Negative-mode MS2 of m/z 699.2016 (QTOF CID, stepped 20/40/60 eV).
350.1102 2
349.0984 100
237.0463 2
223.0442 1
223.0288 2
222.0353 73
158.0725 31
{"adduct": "[2M-H]-", "formula": "C15H18N4O4S", "precursor_ion": "C30H35N8O8S2-", "fragments": "158.0725 C9H8N3-", "rdbe": "9", "smiles": "C1CCC(C)(C(=O)O)N1S(=O)(=O)c1cnn(-c2ccccn2)c1C"}
